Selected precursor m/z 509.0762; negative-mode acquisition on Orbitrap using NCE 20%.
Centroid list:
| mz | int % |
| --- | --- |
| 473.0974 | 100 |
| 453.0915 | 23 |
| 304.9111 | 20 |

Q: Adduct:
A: [M+Cl]-
Q: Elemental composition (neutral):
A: C22H24BrFN4O2
Q: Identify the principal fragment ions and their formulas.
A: 473.0974 C22H23BrFN4O2-; 453.0915 C22H22BrN4O2-
Q: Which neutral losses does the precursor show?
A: ClH (hydrogen chloride) to 473.0974
Q: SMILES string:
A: n1cnc(Nc2ccc(Br)cc2F)c2cc(OC)c(OCC3CCN(C)CC3)cc12
Q: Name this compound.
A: Vandetanib
